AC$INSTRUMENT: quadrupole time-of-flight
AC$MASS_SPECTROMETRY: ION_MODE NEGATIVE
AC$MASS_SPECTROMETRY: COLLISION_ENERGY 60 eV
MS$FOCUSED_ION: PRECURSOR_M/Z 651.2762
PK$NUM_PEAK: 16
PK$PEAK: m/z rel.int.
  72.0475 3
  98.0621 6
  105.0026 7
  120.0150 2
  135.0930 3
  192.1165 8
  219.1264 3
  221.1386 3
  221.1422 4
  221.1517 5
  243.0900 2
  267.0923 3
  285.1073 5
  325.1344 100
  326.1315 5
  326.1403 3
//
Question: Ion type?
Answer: [2M-H]-
Question: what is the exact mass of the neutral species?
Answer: 326.1413
Question: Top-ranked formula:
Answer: C14H22N4O3S
Question: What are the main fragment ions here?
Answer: 221.1422 C11H17N4O-; 105.0026 C3H5O2S-; 98.0621 C5H8NO-
Question: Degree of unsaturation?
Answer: 6
Question: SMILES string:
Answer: CN1C(=O)CCC(CNS(=O)(=O)C2CC2)C1c1cnn(C)c1
